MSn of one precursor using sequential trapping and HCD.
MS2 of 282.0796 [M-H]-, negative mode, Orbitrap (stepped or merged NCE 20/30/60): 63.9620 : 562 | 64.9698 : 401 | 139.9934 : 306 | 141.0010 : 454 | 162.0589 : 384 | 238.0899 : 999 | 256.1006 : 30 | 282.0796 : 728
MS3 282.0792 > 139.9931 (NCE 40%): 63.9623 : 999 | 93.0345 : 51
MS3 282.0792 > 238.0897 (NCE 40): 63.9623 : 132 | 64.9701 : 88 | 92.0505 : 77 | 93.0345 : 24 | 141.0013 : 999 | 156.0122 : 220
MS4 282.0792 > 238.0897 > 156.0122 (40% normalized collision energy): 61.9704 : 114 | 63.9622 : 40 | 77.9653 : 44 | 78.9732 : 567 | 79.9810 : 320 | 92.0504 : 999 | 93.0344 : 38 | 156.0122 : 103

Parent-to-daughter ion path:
C13H16NO4S- -(C7H12NO2)-> C6H4O2S-
C13H16NO4S- -(CO2)-> C12H16NO2S- -(C6H10)-> C6H6NO2S-
Formula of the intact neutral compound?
C13H17NO4S
2D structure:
CC1CCN(S(=O)(=O)c2ccc(C(=O)O)cc2)CC1
